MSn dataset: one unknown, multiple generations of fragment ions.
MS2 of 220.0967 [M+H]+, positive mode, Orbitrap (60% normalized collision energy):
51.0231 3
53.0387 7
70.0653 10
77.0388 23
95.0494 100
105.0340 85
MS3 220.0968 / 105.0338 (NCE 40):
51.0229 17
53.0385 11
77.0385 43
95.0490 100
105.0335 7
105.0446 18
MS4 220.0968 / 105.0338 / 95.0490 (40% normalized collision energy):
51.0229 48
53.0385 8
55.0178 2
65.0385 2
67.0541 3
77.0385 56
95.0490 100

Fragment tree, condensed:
C12H14NO3+, minus C5H9NO2 gives C7H5O+
{"formula": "C12H13NO3", "smiles": "c1ccccc1C(=O)N1CCCC1C(=O)O"}
